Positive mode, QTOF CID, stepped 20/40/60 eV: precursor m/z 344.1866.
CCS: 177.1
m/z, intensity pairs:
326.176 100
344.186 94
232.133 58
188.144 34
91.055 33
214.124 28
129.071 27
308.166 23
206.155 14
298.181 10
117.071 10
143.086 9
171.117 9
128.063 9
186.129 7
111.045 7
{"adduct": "[M+H]+", "formula": "C20H25NO4", "smiles": "O=C(O)C1(C(=O)N2CCCC(CO)(Cc3ccccc3)C2)CC=CC1"}
